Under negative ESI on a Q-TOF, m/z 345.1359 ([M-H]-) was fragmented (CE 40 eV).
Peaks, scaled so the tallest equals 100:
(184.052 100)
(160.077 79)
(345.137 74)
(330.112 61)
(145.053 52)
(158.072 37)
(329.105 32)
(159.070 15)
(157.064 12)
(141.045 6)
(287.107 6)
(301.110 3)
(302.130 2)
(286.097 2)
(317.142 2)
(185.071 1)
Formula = C20H18N4O2
Smiles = c1cc2c(cc1C(=O)Nc1ccc(-c3c[nH]cn3)cc1)C(C)(C)C(=O)N2
Name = N-[4-(1H-imidazol-4-yl)phenyl]-3,3-dimethyl-2-oxo-2,3-dihydro-1H-indole-5-carboxamide
